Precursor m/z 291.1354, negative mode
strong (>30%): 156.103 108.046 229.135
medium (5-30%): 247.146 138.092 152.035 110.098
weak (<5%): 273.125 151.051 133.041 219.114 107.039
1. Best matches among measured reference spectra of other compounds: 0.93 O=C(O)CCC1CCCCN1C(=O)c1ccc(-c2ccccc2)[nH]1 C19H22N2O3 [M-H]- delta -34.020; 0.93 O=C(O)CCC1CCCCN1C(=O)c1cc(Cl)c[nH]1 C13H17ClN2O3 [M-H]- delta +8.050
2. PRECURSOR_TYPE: [M-H]-
3. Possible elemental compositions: C15H20N2O4 (+1.3 ppm), C13H22F2N2OS (+2.0 ppm), C8H17FN8O3 (+6.5 ppm); 23 CHNOPSFCl formulas within 10 ppm
4. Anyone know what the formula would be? C15H20N2O4
5. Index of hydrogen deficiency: 7
6. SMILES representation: Cc1ccc(C(=O)N2CCCCC2CCC(=O)O)c(=O)[nH]1
7. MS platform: Bruker timsTOF Pro 2
8. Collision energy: 40 eV
9. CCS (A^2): 167.5
